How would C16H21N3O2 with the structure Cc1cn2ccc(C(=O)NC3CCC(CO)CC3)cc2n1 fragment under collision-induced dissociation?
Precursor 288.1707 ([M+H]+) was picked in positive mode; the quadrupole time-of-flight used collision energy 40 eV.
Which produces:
**+++ (> 30 %)** 176.083 [C9H10N3O+]
**++ (5–30 %)** 288.172 [C16H22N3O2+] 131.061 [C8H7N2+] 133.077 [C8H9N2+]
**+ (≤ 5 %)** 159.056 [C9H7N2O+] 161.072 [C9H9N2O+]
Ion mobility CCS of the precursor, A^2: 176.7
